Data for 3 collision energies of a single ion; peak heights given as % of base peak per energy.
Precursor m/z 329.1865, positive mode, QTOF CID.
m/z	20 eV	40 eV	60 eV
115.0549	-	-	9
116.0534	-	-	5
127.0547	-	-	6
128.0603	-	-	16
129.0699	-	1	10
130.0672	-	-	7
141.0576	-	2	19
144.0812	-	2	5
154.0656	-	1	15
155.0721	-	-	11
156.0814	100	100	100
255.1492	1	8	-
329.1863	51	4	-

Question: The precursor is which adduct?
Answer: [M+H]+
Question: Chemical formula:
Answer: C19H24N2O3
Question: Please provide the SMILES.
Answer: COC(=O)CC1(NCc2ccc3nc(C)ccc3c2)CCCOC1
